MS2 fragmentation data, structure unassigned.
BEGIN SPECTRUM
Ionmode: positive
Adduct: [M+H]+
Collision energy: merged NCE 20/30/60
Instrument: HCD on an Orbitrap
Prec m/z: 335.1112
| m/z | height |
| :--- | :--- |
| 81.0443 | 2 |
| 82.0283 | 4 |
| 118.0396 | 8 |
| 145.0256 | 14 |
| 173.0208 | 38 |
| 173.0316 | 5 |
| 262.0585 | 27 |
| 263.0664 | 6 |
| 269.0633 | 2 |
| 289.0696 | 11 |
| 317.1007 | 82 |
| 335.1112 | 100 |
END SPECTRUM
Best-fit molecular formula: C16H13F3N4O. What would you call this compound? N-{2-ETHYL-[1,2,4]TRIAZOLO[1,5-A]PYRIDIN-8-YL}-4-(TRIFLUOROMETHYL)BENZAMIDE. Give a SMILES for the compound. CCc1nc2c(NC(=O)c3ccc(C(F)(F)F)cc3)cccn2n1.
